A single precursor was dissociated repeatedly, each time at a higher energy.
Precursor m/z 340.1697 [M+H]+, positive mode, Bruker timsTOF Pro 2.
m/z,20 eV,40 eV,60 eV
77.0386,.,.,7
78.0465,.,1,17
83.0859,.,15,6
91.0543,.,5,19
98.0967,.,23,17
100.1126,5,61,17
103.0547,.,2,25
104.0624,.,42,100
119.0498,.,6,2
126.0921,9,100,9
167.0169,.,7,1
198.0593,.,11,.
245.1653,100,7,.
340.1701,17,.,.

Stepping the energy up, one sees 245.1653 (C15H21N2O+) lose its lead to 104.0624 (C8H8+).
Formula: C16H25N3O3S
Smiles: CNS(=O)(=O)Cc1ccc(CNC(=O)N2CCCCCC2)cc1
